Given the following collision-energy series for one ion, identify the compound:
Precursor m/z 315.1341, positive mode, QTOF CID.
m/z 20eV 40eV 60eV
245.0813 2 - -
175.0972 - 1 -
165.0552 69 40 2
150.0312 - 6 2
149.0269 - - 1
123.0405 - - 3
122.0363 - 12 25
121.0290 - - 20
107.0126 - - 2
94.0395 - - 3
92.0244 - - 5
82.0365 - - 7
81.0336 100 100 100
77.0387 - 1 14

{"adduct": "[M+H]+", "formula": "C17H18N2O4", "smiles": "COc1cccc(C(=O)N(CCC#N)Cc2ccco2)c1OC"}
